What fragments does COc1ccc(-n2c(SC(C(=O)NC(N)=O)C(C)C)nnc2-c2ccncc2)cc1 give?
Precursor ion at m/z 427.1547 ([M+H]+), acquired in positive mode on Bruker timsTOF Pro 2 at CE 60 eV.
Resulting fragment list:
strong (>30%): 105.0451 120.0562 270.0572 285.0809
medium (5-30%): 79.0416 80.0495 124.0219 151.0216 211.0764 226.0975 242.0625 283.0660
Ion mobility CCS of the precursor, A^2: 207.1
